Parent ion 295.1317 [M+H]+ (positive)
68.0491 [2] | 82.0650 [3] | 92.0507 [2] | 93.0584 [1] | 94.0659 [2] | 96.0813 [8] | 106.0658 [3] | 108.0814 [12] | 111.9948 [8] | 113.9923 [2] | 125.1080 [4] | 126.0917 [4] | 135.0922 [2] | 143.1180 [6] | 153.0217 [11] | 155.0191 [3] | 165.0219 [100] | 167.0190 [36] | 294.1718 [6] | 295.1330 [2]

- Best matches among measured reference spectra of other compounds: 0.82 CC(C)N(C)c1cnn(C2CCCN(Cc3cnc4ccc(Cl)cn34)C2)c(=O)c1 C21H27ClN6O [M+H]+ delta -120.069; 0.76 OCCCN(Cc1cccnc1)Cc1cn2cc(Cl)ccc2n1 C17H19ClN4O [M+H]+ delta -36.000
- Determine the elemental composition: C14H19ClN4O
- Which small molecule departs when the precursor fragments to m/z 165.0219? C6H14N2O
- Connectivity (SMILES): NCC1(O)CCN(Cc2cnc3ccc(Cl)cn23)CC1
- MS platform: Bruker timsTOF Pro 2
- CE: 20/40/60 eV combined
- Collision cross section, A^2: 168.9
